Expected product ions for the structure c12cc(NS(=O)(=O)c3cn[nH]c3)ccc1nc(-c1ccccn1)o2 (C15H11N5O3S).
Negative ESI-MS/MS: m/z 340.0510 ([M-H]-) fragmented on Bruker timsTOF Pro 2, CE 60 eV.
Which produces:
SHORT (below 5%):
169.041; 182.050; 259.064; 64.008; 130.993 [C3H3N2O2S-]
MEDIUM (5-30%):
129.984; 65.015 [C3HN2-]; 82.017; 130.018; 103.031 [C6H3N2-]; 66.022 [C3H2N2-]; 104.014
TALL (above 30% of base peak):
67.030 [C3H3N2-]; 131.025 [C7H3N2O-]; 208.052 [C12H6N3O-]
